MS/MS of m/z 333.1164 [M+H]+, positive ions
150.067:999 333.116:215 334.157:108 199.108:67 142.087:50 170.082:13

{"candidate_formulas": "C16H14F2N4O2 (+1.9 ppm), C20H22Cl2 (-2.2 ppm), C15H16N4O5 (-8.9 ppm); 74 CHNOPSFCl formulas within 10 ppm", "formula": "C16H14F2N4O2", "smiles": "CCc1ncc(NC(=O)C(=O)N2CCc3c(F)cc(F)cc32)cn1", "instrument": "Bruker timsTOF Pro 2", "collision_energy": "20 eV", "ccs": "181.6"}
